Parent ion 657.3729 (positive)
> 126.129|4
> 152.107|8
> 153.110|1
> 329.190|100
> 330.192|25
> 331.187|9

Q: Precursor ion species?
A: [2M+H]+
Q: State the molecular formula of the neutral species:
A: C16H28N2O3S
Q: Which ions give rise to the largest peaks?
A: 329.190 C16H29N2O3S+, 152.107 C9H14NO+, 126.129 C8H16N+
Q: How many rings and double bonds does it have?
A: 4
Q: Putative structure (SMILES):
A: CS(=O)(=O)C1CCCC(NC(=O)N2CC3CCCCC3C2)C1
Q: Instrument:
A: Bruker timsTOF Pro 2
Q: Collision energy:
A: 40 eV
Q: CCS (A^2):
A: 253.2
